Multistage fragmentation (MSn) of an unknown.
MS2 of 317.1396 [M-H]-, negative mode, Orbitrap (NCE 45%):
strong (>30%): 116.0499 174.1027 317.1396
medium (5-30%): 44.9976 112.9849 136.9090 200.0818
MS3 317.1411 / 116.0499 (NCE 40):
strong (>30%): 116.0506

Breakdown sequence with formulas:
C19H17N4O-, minus C11H11N3O gives C8H6N-
Formula	C19H18N4O
Name	EiM08-38465
Smiles	CC(C)c1nc2ccc(NC(=O)c3cccc4[nH]ccc34)cc2[nH]1
